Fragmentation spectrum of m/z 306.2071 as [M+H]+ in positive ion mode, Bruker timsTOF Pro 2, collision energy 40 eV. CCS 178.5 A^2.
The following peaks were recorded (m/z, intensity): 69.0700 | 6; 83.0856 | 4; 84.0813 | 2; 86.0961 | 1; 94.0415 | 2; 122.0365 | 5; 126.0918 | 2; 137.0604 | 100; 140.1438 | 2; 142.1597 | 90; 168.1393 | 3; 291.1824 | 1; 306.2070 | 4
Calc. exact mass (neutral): 305.1991. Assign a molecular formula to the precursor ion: C18H28NO3+. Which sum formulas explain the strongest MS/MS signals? 142.1597 C9H20N+, 137.0604 C8H9O2+, 69.0700 C5H9+. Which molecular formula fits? C18H27NO3. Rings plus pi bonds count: 6. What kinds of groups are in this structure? amide; phenol; methoxy; benzene ring; piperidine. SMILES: COc1ccc(CC(=O)N2CCCC(C(C)(C)C)C2)cc1O.
